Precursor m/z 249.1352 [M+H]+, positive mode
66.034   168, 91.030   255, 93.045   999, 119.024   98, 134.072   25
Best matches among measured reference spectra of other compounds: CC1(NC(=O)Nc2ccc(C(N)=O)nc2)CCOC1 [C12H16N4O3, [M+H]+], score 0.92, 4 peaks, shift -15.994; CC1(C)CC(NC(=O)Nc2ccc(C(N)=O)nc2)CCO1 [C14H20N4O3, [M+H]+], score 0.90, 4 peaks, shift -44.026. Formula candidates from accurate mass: C12H16N4O2 (+2.4 ppm), C11H21ClN2O2 (-5.0 ppm), C7H17ClN8 (+5.9 ppm), C7H16F4N4O (+7.7 ppm), C11H20O6 (+7.8 ppm); 8 CHNOPSFCl formulas within 10 ppm. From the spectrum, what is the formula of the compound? C12H16N4O2. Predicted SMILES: C=C(C)CNC(=O)Nc1cccc(C(=O)NC)n1. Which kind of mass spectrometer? Bruker timsTOF Pro 2. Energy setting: 60 eV. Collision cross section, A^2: 159.5.
